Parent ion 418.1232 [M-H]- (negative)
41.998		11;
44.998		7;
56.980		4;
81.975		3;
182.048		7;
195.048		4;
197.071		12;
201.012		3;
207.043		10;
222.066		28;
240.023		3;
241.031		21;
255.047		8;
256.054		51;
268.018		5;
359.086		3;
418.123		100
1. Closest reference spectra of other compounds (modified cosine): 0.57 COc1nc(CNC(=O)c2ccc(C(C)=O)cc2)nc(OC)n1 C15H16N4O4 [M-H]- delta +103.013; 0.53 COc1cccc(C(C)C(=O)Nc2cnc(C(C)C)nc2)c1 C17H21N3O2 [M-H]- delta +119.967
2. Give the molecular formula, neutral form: C23H21N3O3S
3. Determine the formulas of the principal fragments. 268.018 C13H6N3O2S-; 256.054 C13H10N3OS-; 222.066 C13H8N3O-; 182.048 C11H6N2O-; 41.998 CNO-
4. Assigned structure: COc1cccc(CCC(=O)Nc2ccc3c(c2)Sc2ncccc2C(=O)N3C)c1
5. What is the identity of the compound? 3-(3-methoxyphenyl)-N-(6-methyl-5-oxo-5,6-dihydropyrido[2,3-b][1,5]benzothiazepin-9-yl)propanamide
6. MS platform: Orbitrap ID-X
7. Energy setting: stepped or merged NCE 20/45/60
